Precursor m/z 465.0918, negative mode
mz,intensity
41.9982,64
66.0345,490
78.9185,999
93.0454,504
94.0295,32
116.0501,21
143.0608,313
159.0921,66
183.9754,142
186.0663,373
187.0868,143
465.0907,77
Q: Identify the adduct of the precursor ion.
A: [M-H]-
Q: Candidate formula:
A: C23H23BrN4O2
Q: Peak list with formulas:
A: 93.0454 C5H5N2-; 78.9185 Br-; 66.0345 C4H4N-
Q: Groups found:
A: amide, benzene ring, pyridine, piperidine, aryl bromide
Q: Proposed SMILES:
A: Cc1cc(Br)ccc1NC(=O)C1CCN(C(=O)c2cccn2-c2cccnc2)CC1
Q: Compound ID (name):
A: N-(4-BROMO-2-METHYLPHENYL)-1-[1-(PYRIDIN-3-YL)-1H-PYRROLE-2-CARBONYL]PIPERIDINE-4-CARBOXAMIDE
Q: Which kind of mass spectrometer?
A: Orbitrap ID-X, MSn scans merged into one pseudo-MS2
Q: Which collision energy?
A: stepped or merged NCE 20/40/45/60
